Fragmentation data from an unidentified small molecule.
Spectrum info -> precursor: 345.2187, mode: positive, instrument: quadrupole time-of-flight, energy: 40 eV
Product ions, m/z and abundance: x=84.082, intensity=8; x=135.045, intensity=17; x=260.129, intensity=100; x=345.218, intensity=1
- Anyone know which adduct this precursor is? [M+H]+
- Elemental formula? C20H28N2O3
- Identify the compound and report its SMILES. O=C(CCc1cccc2c1OCO2)N1CCCC1CN1CCCCC1
